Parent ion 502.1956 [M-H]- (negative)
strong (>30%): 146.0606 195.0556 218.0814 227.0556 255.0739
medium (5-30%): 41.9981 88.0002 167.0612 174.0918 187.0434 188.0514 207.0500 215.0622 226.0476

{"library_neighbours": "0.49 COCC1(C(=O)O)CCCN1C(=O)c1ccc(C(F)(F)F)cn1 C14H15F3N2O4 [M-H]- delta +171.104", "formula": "C26H28F3N3O4", "smiles": "C(=O)(O)CCNC(=O)c1ccc(C(CCC)Oc2cc(C)c(-n3cc(C(F)(F)F)cn3)c(C)c2)cc1", "name": "glucagon receptor antagonists-4", "instrument": "Orbitrap ID-X", "collision_energy": "60% (normalized)"}
